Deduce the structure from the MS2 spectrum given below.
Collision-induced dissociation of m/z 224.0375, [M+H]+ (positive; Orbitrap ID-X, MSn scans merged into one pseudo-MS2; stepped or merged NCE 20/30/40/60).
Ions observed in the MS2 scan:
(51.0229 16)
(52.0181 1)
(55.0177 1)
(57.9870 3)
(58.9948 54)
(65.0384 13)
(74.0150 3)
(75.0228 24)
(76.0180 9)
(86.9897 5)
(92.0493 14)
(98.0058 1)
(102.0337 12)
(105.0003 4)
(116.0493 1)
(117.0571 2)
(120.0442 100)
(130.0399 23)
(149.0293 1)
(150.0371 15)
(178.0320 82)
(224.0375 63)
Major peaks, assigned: 178.0320 C9H8NOS+, 150.0371 C8H8NS+, 120.0442 C7H6NO+, 102.0337 C7H4N+, 92.0493 C6H6N+, 75.0228 C6H3+, 65.0384 C5H5+, 58.9948 C2H3S+
m/z 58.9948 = C2H3S+
Best-fit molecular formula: C10H9NO3S
Class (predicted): Carboxylic acids and derivatives
Give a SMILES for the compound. O=C(O)C1CSC(c2ccccc2O)=N1
Best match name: Dihydroaeruginoic acid
